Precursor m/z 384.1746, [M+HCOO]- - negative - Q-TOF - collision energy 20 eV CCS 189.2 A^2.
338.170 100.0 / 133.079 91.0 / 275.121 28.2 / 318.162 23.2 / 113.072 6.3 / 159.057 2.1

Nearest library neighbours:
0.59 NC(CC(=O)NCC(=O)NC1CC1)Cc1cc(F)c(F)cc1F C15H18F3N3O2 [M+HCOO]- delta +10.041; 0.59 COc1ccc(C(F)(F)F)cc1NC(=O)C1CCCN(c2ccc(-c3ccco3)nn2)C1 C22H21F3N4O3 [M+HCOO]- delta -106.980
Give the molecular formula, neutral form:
C17H23F2N3O2
Functional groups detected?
amide, urea, benzene ring, aryl fluoride
SMILES:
N(C(=O)NCC1(c2ccc(F)cc2)CCC1)C(C)C(=O)NCCF
